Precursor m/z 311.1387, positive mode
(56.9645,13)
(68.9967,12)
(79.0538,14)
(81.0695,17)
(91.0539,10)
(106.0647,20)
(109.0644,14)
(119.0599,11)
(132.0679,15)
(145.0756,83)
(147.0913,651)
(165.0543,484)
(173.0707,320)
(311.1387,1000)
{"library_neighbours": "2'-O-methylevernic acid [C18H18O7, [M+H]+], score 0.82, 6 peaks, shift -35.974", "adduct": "[M+H]+", "formula": "C18H18N2O3", "fragments": "173.0707 C10H9N2O+, 165.0543 C9H9O3+, 147.0913 C9H11N2+", "smiles": "CCc1cc(C(=O)Cc2nc3ccccc3n2C)c(O)cc1O", "instrument": "Orbitrap ID-X", "collision_energy": "NCE 20/45/60 merged"}
